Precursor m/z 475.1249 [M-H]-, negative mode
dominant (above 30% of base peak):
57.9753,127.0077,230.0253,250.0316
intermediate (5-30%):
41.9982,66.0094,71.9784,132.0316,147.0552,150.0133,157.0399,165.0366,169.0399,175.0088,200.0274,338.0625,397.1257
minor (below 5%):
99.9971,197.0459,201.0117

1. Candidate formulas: C25H21FN4O3S (+0.7 ppm), C16H30ClN2O10P (-1.0 ppm), C22H22F2N4O4S (-1.7 ppm), C18H24F4O10 (+3.4 ppm), C20H30ClN2O5PS (+4.2 ppm); 199 CHNOPSFCl formulas within 5 ppm
2. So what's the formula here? C25H21FN4O3S
3. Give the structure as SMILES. COc1ccccc1-n1c(CNC(=O)c2ccccc2F)nnc1SCC(=O)c1ccccc1
4. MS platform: Orbitrap ID-X, MSn scans merged into one pseudo-MS2
5. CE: stepped or merged NCE 20/30/40/60
